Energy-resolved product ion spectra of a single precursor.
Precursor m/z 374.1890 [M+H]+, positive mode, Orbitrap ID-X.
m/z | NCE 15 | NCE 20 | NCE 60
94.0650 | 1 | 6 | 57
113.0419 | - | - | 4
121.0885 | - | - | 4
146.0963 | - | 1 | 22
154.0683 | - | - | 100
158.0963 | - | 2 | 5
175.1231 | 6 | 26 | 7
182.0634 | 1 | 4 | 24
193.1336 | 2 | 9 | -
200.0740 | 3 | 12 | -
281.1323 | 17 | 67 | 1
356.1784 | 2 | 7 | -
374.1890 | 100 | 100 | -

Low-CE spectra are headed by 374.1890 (C20H28N3O2S+); high-CE spectra are headed by 154.0683 (C8H12NS+).
1. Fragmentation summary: 281.1323 C14H21N2O2S+, 182.0634 C9H12NOS+, 175.1231 C11H15N2+, 154.0683 C8H12NS+, 146.0963 C10H12N+, 94.0650 C6H8N+
2. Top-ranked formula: C20H27N3O2S
3. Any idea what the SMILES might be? Cc1sc(CC(=O)N2CCC(O)(Cc3ccncc3)CC2)nc1C(C)C
